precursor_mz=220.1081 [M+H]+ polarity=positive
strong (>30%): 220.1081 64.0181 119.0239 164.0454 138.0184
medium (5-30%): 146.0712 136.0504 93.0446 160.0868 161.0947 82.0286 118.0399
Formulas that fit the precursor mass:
C11H13N3O2 (+0.2 ppm), C6H14ClN7 (+4.1 ppm)
What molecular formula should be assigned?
C11H13N3O2
Peak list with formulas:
164.0454 C7H6N3O2+; 146.0712 C8H8N3+; 136.0504 C6H6N3O+
Putative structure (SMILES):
CC(C)(C)c1nnc2ccc(C(=O)O)cn12
Instrument:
Orbitrap ID-X, MSn scans merged into one pseudo-MS2
Collision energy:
merged NCE 20/40/45/60
